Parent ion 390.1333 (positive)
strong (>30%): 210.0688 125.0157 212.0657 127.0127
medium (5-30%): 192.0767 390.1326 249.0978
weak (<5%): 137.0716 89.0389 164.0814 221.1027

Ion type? [M+H]+
From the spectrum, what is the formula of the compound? C18H20ClN5O3
Calculated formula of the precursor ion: C18H21ClN5O3+
Translate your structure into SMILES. c1ccc(CNC(=O)CCCn2cnc3c2c(=O)n(C)c(=O)n3C)cc1Cl
MS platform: Bruker timsTOF Pro 2
Which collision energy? stepped 20/40/60 eV
CCS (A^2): 181.3
